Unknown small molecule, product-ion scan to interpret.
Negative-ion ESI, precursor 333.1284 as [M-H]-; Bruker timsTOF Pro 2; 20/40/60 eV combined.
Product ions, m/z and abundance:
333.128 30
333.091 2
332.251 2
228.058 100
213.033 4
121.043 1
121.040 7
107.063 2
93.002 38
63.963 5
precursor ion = C17H21N2O3S-
fragments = 213.033 C8H9N2O3S-, 93.002 C2H5O2S-, 63.963 O2S-
formula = C17H22N2O3S
smiles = CCS(=O)(=O)Nc1ccc(NC(C)c2ccccc2)cc1OC
name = N-{2-methoxy-4-[(1-phenylethyl)amino]phenyl}ethane-1-sulfonamide
